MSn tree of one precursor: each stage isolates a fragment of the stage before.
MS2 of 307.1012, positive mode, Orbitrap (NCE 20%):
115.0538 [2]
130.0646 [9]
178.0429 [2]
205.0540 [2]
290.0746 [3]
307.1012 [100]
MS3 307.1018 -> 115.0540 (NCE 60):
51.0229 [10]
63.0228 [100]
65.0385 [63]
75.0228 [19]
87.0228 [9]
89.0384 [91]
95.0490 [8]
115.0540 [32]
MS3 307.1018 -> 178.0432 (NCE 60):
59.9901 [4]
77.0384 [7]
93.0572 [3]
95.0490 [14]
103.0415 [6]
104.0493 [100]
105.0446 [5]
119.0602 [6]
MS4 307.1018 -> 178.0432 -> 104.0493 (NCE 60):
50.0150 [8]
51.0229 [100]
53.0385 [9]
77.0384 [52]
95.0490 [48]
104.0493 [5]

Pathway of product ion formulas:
C17H15N4S+ -(C8H8N4S)-> C9H7+
C17H15N4S+ -(C9H7N)-> C8H8N3S+
Question: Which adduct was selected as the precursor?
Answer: [M+H]+
Question: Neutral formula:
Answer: C17H14N4S
Question: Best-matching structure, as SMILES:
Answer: n1nc(-c2ccccc2)n2c1SC(c1ccccc1)=CCN2
